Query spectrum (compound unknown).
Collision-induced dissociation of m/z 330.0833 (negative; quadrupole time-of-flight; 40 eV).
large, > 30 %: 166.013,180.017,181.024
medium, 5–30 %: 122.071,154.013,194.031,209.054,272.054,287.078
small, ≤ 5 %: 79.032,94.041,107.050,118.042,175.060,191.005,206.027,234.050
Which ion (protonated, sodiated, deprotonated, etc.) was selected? [M-H]-
Major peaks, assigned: 181.024 C8H6FN2S-; 180.017 C8H5FN2S-; 166.013 C8H5FNS-; 154.013 C7H5FNS-; 122.071 C6H8N3-
What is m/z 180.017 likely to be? C8H5FN2S-
Predicted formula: C15H14FN5OS
Assigned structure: Cc1cc2sc(NC(=O)N(C)Cc3cnccn3)nc2cc1F
